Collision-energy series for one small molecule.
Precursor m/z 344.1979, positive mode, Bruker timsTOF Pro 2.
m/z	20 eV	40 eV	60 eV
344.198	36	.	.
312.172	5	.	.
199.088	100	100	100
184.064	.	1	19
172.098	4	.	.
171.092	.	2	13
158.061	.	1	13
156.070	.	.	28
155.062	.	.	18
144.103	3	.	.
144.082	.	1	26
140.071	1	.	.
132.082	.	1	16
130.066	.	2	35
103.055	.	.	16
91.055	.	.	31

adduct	[M+H]+
fragments	199.088 C12H11N2O+; 184.064 C11H8N2O+; 171.092 C11H11N2+; 156.070 C10H8N2+; 155.062 C10H7N2+; 91.055 C7H7+
formula	C19H25N3O3
smiles	C1(OC)CC(COC)N(C(=O)c2cnn(-c3ccccc3C)c2C)C1
